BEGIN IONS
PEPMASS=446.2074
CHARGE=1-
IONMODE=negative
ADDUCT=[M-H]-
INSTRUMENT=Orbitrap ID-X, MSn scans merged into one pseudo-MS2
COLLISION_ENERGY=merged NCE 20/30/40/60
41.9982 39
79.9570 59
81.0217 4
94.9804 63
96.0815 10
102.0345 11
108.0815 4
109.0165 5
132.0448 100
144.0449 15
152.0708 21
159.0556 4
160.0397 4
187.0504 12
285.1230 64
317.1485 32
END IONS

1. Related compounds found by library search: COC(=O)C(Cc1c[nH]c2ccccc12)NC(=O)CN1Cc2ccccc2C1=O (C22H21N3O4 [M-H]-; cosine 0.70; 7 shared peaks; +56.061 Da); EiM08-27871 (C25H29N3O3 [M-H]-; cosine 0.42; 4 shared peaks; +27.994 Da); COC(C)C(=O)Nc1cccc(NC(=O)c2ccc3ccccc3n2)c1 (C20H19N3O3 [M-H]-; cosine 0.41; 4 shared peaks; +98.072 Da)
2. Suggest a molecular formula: C26H29N3O4
3. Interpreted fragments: 317.1485 C17H21N2O4-; 285.1230 C16H17N2O3-; 152.0708 C8H10NO2-; 132.0448 C8H6NO-; 41.9982 CNO-
4. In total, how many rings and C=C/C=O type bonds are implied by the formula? 14
5. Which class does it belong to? Carboxylic acids and derivatives
6. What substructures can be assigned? ester, amide, lactam, methoxy, benzene ring, indole
7. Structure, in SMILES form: COC(=O)C(Cc1c[nH]c2ccccc12)NC(=O)C(CC(C)C)N1Cc2ccccc2C1=O
8. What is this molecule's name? EiM08-03966
